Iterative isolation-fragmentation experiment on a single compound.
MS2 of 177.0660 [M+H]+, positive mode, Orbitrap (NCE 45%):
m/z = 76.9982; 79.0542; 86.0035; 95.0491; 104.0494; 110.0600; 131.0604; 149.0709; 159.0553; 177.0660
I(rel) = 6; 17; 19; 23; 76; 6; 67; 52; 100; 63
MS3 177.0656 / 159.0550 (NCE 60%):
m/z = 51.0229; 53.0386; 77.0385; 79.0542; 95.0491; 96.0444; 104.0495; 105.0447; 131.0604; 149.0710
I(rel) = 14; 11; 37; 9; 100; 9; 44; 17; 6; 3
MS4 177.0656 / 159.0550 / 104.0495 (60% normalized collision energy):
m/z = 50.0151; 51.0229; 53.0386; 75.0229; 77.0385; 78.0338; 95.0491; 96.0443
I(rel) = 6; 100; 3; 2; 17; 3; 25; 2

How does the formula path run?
C9H9N2O2+, minus H2O gives C9H7N2O+, minus C2HNO gives C7H6N+
Formula: C9H8N2O2
Smiles: c1nc(C(=O)O)c2cc(C)ccn12
